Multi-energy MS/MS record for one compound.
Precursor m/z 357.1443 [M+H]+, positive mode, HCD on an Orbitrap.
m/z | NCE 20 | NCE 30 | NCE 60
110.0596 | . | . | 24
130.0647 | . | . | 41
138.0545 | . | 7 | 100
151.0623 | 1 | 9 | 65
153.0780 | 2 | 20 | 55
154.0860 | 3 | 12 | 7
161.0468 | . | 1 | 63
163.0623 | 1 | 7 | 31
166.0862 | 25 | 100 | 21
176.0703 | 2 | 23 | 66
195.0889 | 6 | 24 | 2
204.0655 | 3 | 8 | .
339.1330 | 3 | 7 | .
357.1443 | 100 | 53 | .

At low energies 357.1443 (C19H21N2O5+) dominates the spectrum; 138.0545 (C7H8NO2+) does so at high energies.
Q: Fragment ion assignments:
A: 195.0889 C10H13NO3+; 176.0703 C10H10NO2+; 166.0862 C9H12NO2+; 163.0623 C9H9NO2+; 161.0468 C9H7NO2+; 154.0860 C8H12NO2+; 153.0780 C8H11NO2+; 151.0623 C8H9NO2+
Q: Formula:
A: C19H20N2O5
Q: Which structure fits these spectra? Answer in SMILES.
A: COc1ccc(NC(=O)COc2cccc3c2CCNC3=O)c(OC)c1
